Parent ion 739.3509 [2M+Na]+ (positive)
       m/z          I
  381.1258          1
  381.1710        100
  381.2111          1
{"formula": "C19H23FN4O2", "instrument": "Bruker timsTOF Pro 2", "collision_energy": "60 eV", "ccs": "257.7"}
